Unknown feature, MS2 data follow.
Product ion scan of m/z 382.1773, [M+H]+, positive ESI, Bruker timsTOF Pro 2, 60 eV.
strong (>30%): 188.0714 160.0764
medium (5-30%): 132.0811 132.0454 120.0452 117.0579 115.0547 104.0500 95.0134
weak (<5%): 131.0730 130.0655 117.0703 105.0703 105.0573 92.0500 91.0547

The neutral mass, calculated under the [M+H]+ assumption, is 382.1773 - 1.0073 = 381.1700 Da.
Entry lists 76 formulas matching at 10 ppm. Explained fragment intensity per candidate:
C18H24FN3O5 +0.1 ppm, 100%
C14H23N9O2S +1.3 ppm, 100%
C19H28NO5P -1.3 ppm, 100%
C21H23N3O4 +3.1 ppm, 100%
Coverage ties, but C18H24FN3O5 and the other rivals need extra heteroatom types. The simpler C21H23N3O4 is right (+3.1 ppm; RDBE 12).
Working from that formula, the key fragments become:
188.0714 C11H10NO2+, loss of C10H14N2O2
160.0764 C10H10NO+, loss of C11H14N2O3
132.0811 C9H10N+, loss of C12H14N2O4
132.0454 C8H6NO+, loss of C13H18N2O3
120.0452 C7H6NO+, loss of C14H18N2O3
117.0579 C8H7N+, loss of C13H17N2O4
115.0547 C9H7+, loss of C12H17N3O4
104.0500 C7H6N+, loss of C14H18N2O4
95.0134 C5H3O2+, loss of C16H21N3O2
Spectrum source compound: C1CC(=O)N(c2ccc(C(=O)NC3CCN(C(=O)c4ccco4)CC3)cc2)C1, C21H23N3O4.
